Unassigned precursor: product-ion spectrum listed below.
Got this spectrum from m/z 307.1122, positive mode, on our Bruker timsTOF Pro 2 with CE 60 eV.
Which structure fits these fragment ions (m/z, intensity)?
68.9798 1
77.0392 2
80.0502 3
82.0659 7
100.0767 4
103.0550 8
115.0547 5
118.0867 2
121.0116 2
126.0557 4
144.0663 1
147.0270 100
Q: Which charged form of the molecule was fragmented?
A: [M+H]+
Q: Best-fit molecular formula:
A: C15H18N2O3S
Q: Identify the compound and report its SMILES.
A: OCC1CC(O)CN1C(=O)NCc1cc2ccccc2s1
